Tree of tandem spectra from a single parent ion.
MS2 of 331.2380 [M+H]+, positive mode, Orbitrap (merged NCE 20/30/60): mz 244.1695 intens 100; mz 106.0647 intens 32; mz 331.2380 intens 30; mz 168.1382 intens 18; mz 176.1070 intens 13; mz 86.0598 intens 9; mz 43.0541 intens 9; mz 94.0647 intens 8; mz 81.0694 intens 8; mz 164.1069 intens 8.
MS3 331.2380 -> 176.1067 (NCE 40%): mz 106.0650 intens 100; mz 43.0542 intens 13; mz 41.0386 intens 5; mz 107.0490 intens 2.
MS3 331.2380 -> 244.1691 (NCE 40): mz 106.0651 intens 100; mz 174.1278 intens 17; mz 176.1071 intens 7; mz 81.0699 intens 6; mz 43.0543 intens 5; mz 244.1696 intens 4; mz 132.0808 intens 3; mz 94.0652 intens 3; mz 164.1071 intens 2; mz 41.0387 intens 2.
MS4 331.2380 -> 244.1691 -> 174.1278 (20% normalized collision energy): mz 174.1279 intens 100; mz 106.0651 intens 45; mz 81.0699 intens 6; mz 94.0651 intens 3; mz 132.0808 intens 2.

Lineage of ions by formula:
C20H31N2O2+ -(C9H17NO)-> C11H14NO+
C20H31N2O2+ -(C4H9NO)-> C16H22NO+ -(C4H6O)-> C12H16N+
formula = C20H30N2O2
smiles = CC(C)NC(=O)C1(c2ccc(NC(=O)C(C)C)cc2)CCCCC1
